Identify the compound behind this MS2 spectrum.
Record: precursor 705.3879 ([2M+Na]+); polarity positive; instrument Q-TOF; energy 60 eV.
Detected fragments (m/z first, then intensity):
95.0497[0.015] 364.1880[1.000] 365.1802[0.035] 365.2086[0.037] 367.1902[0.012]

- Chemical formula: C21H27NO3
- Structural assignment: COc1ccc2cccc(CC(=O)N(C(C)C)C3CCOCC3)c2c1
- Putative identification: 2-(7-methoxynaphthalen-1-yl)-N-(oxan-4-yl)-N-(propan-2-yl)acetamide
